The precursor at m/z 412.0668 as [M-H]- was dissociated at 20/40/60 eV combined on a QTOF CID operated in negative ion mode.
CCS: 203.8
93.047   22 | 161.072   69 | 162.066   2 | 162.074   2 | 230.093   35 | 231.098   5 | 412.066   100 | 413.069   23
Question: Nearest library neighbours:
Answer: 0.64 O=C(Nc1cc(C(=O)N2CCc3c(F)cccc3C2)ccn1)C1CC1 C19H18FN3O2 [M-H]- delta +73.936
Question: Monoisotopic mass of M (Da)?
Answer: 413.0739
Question: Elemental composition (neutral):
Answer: C20H20BrN3O2
Question: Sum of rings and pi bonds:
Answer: 12
Question: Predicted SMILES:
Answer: C1(C(=O)Nc2cc(C(=O)NC3CC(c4ccc(Br)cc4)C3)ccn2)CC1
